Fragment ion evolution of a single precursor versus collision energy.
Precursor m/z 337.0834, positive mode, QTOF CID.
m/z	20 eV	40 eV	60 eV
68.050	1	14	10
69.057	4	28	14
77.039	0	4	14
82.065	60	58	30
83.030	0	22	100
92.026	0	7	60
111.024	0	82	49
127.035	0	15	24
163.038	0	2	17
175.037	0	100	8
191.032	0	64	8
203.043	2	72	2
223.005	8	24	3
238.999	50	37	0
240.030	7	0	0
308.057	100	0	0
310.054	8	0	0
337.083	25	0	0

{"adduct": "[M+H]+", "formula": "C13H15F3N2O3S", "smiles": "O=S(=O)(NC1C2CNCC21)c1ccc(OCC(F)(F)F)cc1"}
